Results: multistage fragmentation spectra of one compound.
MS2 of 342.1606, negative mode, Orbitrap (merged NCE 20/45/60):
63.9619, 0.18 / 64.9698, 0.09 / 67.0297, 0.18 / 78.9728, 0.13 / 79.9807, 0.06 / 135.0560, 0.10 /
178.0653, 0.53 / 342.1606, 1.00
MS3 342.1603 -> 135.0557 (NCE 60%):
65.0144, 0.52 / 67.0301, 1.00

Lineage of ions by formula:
C14H24N5O3S- -(C7H17N3O2S)-> C7H7N2O-
{"adduct": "[M-H]-", "formula": "C14H25N5O3S", "smiles": "C(C1CC(O)C(NS(=O)(=O)N2CCN(C)CC2)C1)n1cccn1"}
